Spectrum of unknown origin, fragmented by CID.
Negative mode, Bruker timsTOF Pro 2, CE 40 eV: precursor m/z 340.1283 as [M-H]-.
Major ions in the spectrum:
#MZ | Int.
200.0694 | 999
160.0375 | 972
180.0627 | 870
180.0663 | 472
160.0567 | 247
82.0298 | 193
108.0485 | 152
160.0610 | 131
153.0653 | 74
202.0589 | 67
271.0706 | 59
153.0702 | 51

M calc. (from [M-H]-): 340.1283 + 1.0073 = 341.1356 Da
Mass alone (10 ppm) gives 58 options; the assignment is C16H18F3N3O2, error +1.4 ppm, RDBE 8.
Key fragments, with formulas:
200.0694 C10H9F3N-, loss of C6H8N2O2
180.0627 C10H8F2N-, loss of C6H9FN2O2
160.0567 C10H7FN-, loss of C6H10F2N2O2
160.0375 C7H5F3N-, loss of C9H12N2O2
82.0298 C4H4NO-, loss of C12H13F3N2O
Annotated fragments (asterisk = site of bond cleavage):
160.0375 *N(*)c1ccc(C(F)(F)F)cc1
82.0298 *C1CCC(=O)N1
Hence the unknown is C1(=O)CCC(C(=O)N2CCN(c3ccc(C(F)(F)F)cc3)CC2)N1, corresponding to C16H18F3N3O2.
